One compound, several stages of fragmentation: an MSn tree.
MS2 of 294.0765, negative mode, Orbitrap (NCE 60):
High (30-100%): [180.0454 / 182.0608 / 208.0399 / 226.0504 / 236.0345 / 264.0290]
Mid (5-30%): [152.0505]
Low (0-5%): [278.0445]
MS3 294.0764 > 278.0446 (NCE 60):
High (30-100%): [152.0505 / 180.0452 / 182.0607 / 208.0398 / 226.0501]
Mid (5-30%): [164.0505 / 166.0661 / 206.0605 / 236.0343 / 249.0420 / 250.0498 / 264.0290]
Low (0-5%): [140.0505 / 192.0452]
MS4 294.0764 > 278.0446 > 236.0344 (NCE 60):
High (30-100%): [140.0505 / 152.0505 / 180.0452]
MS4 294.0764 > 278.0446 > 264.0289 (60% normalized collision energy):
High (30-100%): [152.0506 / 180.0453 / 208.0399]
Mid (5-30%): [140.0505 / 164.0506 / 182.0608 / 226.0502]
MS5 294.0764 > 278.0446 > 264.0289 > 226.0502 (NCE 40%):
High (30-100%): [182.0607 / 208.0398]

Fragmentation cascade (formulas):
C17H12NO4- -(CH4)-> C16H8NO4- -(C2H2O)-> C14H6NO3-
C17H12NO4- -(CH4)-> C16H8NO4- -(CH2)-> C15H6NO4-
Adduct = [M-H]-
Formula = C17H13NO4
Np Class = Alkaloids > Tyrosine alkaloids
Smiles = COc1c(OC)c(O)c2c3c(cc4ccccc42)NC(=O)c13
Name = Piperolactam D
Main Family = Piperaceae
